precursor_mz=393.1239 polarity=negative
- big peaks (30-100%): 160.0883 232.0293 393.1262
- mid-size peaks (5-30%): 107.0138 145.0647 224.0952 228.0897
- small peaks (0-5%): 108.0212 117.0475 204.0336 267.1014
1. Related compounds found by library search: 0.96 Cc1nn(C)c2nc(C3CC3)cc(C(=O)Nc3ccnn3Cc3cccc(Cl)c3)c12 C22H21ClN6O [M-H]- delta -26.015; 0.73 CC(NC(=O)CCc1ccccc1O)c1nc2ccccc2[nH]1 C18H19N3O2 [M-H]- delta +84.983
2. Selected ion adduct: [M-H]-
3. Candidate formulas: C15H30ClF2O3PS (+0.5 ppm), C20H19ClN6O (+0.7 ppm), C18H26F3O2PS (-8.0 ppm), C17H29Cl2N2O2P (-8.1 ppm), C10H22ClF3N8OS (+8.6 ppm); 156 CHNOPSFCl formulas within 10 ppm
4. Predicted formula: C20H19ClN6O
5. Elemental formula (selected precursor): C20H18ClN6O-
6. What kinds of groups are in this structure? amide, benzene ring, pyridine, pyrazole, aryl chloride
7. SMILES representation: Cc1cc(C(=O)Nc2ccnn2Cc2cccc(Cl)c2)c2c(C)nn(C)c2n1
8. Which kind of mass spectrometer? Bruker timsTOF Pro 2
9. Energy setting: 40 eV
10. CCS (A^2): 197.9
